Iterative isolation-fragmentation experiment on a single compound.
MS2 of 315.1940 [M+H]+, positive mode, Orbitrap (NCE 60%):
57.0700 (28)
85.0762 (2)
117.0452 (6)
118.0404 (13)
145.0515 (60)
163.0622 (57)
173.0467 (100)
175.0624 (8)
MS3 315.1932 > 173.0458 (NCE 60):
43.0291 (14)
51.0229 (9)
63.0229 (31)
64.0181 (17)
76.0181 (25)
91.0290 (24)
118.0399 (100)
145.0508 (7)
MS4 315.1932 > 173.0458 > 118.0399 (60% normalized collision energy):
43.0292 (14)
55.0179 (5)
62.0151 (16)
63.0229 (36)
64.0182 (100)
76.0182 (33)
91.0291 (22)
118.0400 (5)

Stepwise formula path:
C16H23N6O+ -(C8H18N2)-> C8H5N4O+ -(C2HNO)-> C6H4N3+
{"formula": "C16H22N6O", "smiles": "CC(C)(C)N1CCN(C(=O)c2ccc(-c3nc[nH]n3)nc2)CC1"}
